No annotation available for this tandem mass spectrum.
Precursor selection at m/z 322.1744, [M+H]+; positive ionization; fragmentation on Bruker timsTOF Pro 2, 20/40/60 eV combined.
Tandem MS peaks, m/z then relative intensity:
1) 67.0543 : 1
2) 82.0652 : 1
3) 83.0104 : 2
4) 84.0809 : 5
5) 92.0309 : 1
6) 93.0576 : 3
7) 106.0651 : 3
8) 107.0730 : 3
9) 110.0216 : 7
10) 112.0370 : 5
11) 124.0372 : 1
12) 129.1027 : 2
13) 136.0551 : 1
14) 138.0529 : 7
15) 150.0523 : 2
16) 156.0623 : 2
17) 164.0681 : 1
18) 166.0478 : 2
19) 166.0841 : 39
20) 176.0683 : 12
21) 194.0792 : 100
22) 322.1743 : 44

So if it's [M+H]+, the molecule itself is 322.1744 - 1.0073 = 321.1671 Da.
Formula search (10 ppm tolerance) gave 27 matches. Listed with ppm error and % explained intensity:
C14H22F3N3O2 +2.2 ppm, 99%
C12H19N9O2 +3.0 ppm, 99%
C12H27N5OS2 +4.4 ppm, 99%
C16H23N3O4 -5.4 ppm, 97%
C14H22F3N3O2 and C12H19N9O2 tie on the fragments. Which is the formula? C14H22F3N3O2 (+2.2 ppm, RDBE 4).
Formulas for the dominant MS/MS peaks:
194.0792 C8H11F3NO+, loss of C6H12N2O
176.0683 C8H9F3N+, loss of C6H14N2O2
166.0841 C7H11F3N+, loss of C7H12N2O2
138.0529 C5H7F3N+, loss of C9H16N2O2
112.0370 C3H5F3N+, loss of C11H18N2O2
110.0216 C3H3F3N+, loss of C11H20N2O2
84.0809 C5H10N+, loss of C9H13F3N2O2; tetrahydropyridinium (piperidine type)
Candidate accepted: O=C(NC1CCCCNC1=O)C1CCN(CC(F)(F)F)CC1, C14H22F3N3O2.
